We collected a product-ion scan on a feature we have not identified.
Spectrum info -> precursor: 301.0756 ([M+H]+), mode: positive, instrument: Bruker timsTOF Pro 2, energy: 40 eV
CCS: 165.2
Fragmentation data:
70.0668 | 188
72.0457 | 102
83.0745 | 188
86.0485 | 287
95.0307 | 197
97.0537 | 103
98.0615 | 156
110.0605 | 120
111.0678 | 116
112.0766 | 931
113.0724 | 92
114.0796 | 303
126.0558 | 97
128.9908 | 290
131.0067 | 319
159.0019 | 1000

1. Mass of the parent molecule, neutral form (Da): 300.0677
2. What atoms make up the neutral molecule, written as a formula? C13H14ClFN2O3
3. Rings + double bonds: 7
4. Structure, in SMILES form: NC(=O)C1CCN(C(=O)COc2ccc(F)cc2Cl)C1
5. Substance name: 1-[2-(2-chloro-4-fluorophenoxy)acetyl]pyrrolidine-3-carboxamide
